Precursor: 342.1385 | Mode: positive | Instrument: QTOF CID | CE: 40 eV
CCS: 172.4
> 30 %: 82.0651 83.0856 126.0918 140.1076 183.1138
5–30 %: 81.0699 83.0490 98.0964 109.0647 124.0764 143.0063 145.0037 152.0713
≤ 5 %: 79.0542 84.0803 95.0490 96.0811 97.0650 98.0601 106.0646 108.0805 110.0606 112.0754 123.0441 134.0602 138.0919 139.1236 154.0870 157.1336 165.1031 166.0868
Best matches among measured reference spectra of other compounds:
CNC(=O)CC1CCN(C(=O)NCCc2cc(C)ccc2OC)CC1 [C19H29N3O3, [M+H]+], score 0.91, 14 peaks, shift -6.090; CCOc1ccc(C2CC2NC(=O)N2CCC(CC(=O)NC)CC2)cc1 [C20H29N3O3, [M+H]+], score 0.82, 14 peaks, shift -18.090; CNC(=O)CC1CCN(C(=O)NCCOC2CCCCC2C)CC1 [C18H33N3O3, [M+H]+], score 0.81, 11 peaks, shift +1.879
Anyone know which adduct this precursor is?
[M+H]+
Which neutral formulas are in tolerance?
C16H21ClFN3O2 (+1.7 ppm), C8H19F4N5O5 (-3.0 ppm), C14H17F2N5O3 (+3.7 ppm), C9H17F6N5O2 (+7.6 ppm), C13H22ClF6N (-9.6 ppm); 52 CHNOPSFCl formulas within 10 ppm
Determine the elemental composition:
C16H21ClFN3O2
Precursor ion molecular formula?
C16H22ClFN3O2+
Substructures:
amide; urea; benzene ring; piperidine; aryl fluoride; aryl chloride
Please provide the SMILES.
CNC(=O)CC1CCN(C(=O)NCc2ccc(Cl)cc2F)CC1
